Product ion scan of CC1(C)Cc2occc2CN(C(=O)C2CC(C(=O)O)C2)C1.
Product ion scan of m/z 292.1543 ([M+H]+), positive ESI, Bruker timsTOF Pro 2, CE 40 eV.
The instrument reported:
91.055 34 C7H7+
93.071 29 C7H9+
95.050 31 C6H7O+
99.045 26 C5H7O2+
105.071 18 C8H9+
107.086 18 C8H11+
110.061 21 C6H8NO+
121.102 22 C9H13+
131.086 49 C10H11+
149.097 100 C10H13O+
164.108 28 C10H14NO+
166.124 35 C10H16NO+
